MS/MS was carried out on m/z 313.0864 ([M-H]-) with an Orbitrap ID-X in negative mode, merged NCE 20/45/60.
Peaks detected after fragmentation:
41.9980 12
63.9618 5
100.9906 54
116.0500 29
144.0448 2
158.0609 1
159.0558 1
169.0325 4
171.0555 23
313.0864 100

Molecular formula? C16H15ClN4O. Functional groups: amide; benzene ring; indole; pyrazole; aryl chloride. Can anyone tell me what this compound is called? 2-{3-[(4-chloro-1H-pyrazol-1-yl)methyl]azetidine-1-carbonyl}-1H-indole. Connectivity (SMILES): C1(Cn2cc(Cl)cn2)CN(C(=O)c2cc3ccccc3[nH]2)C1.
